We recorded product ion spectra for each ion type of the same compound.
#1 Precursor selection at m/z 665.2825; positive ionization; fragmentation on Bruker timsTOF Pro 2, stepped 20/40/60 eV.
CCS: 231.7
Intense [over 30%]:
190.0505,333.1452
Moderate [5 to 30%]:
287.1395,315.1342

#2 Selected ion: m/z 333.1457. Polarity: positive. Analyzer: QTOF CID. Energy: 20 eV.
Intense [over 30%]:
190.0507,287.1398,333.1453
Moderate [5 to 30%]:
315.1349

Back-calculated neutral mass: 332.1376 from 665.2825 as [2M+H]+; 332.1384 from 333.1457 as [M+H]+.
What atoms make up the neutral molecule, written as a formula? C17H20N2O5. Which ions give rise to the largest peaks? from the [2M+H]+ precursor, 333.1452 C17H21N2O5+; 315.1342 C17H19N2O4+; 287.1395 C16H19N2O3+; 190.0505 C10H8NO3+. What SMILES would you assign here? CC1Oc2c(cccc2C(=O)N2CCCC(C)(C(=O)O)C2)NC1=O.
